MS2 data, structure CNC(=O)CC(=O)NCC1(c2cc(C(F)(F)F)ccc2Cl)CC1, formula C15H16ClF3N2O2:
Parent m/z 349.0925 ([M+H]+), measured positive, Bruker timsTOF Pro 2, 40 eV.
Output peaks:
100.0398 ... 0.28 | 129.0703 ... 0.44 | 177.0513 ... 0.43 | 193.0079 ... 0.58 | 197.0578 ... 0.32 | 198.0655 ... 1.00 | 213.0283 ... 0.24 | 233.0345 ... 0.35
